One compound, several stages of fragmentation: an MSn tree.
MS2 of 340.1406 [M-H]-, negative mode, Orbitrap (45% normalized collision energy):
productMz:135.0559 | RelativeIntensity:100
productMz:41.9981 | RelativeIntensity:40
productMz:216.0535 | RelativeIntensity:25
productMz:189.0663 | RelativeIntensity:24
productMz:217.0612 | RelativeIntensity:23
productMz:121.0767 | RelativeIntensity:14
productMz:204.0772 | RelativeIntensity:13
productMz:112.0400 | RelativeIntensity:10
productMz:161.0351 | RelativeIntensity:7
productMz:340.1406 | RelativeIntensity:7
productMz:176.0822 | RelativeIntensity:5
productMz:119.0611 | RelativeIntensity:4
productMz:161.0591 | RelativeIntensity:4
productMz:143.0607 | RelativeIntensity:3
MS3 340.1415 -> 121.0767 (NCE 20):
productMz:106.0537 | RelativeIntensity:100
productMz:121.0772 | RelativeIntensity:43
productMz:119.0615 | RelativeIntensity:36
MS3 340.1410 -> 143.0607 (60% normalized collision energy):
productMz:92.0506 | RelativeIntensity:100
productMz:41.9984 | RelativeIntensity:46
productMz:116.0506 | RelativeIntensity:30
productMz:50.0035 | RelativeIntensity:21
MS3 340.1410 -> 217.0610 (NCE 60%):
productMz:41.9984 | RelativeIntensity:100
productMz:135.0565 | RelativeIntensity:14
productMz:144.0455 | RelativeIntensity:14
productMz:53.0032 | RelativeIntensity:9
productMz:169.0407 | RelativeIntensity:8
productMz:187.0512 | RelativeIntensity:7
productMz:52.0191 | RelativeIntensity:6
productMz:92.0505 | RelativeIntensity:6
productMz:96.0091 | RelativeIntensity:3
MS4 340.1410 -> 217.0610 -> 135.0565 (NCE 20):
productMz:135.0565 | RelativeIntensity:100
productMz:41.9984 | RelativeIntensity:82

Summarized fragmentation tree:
C17H18N5O3- -(C10H9N3O3)-> C7H9N2-
C17H18N5O3- -(C8H11N3O3)-> C9H7N2-
C17H18N5O3- -(C6H9N3)-> C11H9N2O3- -(C4H2O2)-> C7H7N2O-
Anyone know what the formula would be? C17H19N5O3
2D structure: CN1C(=O)CC(C(=O)Nc2cccc(C(N)=O)c2)C1c1ccnn1C
